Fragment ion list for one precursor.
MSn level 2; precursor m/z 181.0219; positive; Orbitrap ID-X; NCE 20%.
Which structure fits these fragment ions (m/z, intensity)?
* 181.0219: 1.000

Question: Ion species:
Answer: [M+H]+
Question: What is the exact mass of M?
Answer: 180.0147
Question: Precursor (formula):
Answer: C5H4F3N2O2+
Question: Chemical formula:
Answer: C5H3F3N2O2
Question: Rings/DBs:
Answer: 4
Question: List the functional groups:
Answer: carboxylic acid; imidazole; trifluoromethyl
Question: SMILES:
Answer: O=C(O)c1nc[nH]c1C(F)(F)F
